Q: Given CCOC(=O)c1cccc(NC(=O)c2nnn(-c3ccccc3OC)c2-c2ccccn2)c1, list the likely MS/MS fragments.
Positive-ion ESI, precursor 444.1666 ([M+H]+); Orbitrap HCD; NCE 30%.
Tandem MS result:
{"mz": 193.0759, "int": 0.08}
{"mz": 195.0916, "int": 0.09}
{"mz": 210.0788, "int": 0.04}
{"mz": 211.0866, "int": 0.08}
{"mz": 220.0631, "int": 0.07}
{"mz": 223.0866, "int": 0.27}
{"mz": 225.1023, "int": 0.17}
{"mz": 236.0580, "int": 0.83}
{"mz": 251.0815, "int": 1.00}
{"mz": 279.0878, "int": 0.53} = C15H11N4O2+
{"mz": 293.0923, "int": 0.14}
{"mz": 315.1128, "int": 0.02}
{"mz": 342.1226, "int": 0.02}
{"mz": 370.1177, "int": 0.02}
{"mz": 444.1647, "int": 0.03} = C24H22N5O4+
